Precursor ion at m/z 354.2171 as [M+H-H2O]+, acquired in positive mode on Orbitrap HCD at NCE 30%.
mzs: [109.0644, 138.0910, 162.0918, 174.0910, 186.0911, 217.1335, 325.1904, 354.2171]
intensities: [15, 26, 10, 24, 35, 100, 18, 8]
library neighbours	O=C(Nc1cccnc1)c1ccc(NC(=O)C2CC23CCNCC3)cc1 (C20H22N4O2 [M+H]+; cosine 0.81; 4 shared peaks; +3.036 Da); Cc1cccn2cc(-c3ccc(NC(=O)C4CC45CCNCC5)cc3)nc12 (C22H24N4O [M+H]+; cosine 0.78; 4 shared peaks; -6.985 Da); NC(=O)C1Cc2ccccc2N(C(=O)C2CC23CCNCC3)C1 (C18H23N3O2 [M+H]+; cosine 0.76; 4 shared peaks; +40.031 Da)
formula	C21H29N3O3
groups	amide, secondary amine, benzene ring, piperidine
smiles	CC(=O)NCC12CC(C(=O)NCCc3ccccc3)(C1)C1(CCNCC1)O2
